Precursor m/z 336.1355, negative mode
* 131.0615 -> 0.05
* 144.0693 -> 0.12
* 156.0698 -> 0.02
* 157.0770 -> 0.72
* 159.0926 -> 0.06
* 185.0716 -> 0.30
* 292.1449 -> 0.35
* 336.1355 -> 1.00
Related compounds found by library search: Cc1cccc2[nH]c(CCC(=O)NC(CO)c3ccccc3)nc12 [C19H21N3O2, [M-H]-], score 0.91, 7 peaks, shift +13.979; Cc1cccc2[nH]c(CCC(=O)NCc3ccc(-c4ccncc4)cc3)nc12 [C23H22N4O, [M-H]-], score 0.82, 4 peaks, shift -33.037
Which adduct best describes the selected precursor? [M-H]-
What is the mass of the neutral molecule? 337.1426
Which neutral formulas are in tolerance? C19H19N3O3 (+0.4 ppm), C17H18F3N3O (+7.7 ppm), C19H19F4N (-7.7 ppm); 51 CHNOPSFCl formulas within 10 ppm
Give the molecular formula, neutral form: C19H19N3O3
What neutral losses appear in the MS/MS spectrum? CO2 (carbon dioxide) to 292.1449
Q: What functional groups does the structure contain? carboxylic acid; amide; benzene ring; imidazole
Which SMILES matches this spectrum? c1ccc(C(=O)O)cc1CNC(=O)CCc1nc2c(C)cccc2[nH]1
Instrument: Bruker timsTOF Pro 2
Which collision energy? 20/40/60 eV combined
Collision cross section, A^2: 174.9
